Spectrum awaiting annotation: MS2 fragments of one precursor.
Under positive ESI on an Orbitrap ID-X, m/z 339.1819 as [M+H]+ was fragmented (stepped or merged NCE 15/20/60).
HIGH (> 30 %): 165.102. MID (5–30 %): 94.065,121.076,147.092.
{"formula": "C19H22N4O2", "smiles": "Cc1ccc2[nH]c(C(=O)NC3CCCc4c3cnn4CCO)cc2c1"}
